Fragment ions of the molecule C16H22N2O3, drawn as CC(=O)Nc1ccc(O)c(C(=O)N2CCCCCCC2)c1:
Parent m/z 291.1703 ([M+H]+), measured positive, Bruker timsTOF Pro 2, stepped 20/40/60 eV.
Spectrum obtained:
80.0498	15	C5H6N+
81.0341	3	C5H5O+
108.0453	24	C6H6NO+
114.1287	13	C7H16N+
136.0401	14	C7H6NO2+
140.1078	2	C8H14NO+
150.0561	4	C8H8NO2+
178.0509	46	C9H8NO3+
291.1711	100	C16H23N2O3+
CCS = 168.2
